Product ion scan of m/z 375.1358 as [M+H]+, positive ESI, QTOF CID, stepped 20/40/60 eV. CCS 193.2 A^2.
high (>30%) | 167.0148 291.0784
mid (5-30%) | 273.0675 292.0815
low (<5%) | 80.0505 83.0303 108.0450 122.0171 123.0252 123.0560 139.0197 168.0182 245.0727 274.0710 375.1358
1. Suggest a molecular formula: C19H19FN2O5
2. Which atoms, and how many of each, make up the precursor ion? C19H20FN2O5+
3. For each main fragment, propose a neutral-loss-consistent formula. 291.0784 C14H12FN2O4+; 273.0675 C14H10FN2O3+; 167.0148 C8H4FO3+
4. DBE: 11
5. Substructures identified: carboxylic acid, amide, benzene ring, pyridine, aryl fluoride
6. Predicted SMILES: O=C(O)c1ccc(C(=O)NCc2ccnc(OC3CCOCC3)c2)c(F)c1
